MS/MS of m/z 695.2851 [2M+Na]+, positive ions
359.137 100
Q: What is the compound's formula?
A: C20H20N2O3
Q: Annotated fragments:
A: 359.137 C20H20N2NaO3+
Q: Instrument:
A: Bruker timsTOF Pro 2
Q: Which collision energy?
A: 20 eV
Q: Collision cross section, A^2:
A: 258.2
